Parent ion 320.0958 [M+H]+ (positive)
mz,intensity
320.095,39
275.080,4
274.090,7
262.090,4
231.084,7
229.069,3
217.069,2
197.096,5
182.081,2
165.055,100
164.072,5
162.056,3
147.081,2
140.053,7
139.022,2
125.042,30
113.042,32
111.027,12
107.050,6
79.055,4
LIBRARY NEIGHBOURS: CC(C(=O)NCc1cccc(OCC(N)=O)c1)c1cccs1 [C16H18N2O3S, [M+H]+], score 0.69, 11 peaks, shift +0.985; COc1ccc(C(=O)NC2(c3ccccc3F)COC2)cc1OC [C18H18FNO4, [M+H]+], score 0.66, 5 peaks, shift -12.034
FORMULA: C16H17NO4S
SMILES: CC(C(=O)NCc1cccc(OCC(=O)O)c1)c1cccs1
INSTRUMENT: Bruker timsTOF Pro 2
COLLISION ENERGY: 20 eV
CCS: 173.8
